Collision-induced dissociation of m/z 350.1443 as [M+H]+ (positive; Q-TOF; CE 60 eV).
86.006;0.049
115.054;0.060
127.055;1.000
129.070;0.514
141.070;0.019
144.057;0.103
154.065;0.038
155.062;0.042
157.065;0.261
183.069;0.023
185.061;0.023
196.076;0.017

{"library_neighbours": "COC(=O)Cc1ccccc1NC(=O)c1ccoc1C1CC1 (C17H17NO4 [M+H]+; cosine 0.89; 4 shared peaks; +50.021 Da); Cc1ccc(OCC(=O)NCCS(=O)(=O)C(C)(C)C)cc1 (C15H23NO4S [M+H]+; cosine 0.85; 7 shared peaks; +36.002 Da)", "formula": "C18H23NO4S", "precursor_ion": "C18H24NO4S+", "name": "N-[2-(2-methylpropane-2-sulfonyl)ethyl]-2-(naphthalen-2-yloxy)acetamide", "smiles": "CC(C)(C)S(=O)(=O)CCNC(=O)COc1ccc2ccccc2c1"}
